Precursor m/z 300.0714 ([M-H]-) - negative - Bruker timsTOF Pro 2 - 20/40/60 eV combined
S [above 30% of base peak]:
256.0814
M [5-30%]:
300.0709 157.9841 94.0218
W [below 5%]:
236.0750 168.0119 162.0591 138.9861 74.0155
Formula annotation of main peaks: 256.0814 C12H15FNO2S-; 162.0591 C6H12NO2S-; 157.9841 C6H3FO2S-; 94.0218 C6H3F-; 74.0155 C6H2-. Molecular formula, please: C13H16FNO4S. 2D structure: CC(C1CC1)N(C)S(=O)(=O)c1ccc(C(=O)O)cc1F.
